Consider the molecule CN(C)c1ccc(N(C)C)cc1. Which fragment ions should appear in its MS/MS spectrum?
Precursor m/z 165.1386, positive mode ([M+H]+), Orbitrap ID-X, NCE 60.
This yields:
93.0572 85
106.0650 24
107.0729 69
108.0807 143
134.0839 32
135.0918 999
149.1075 108
150.1153 209
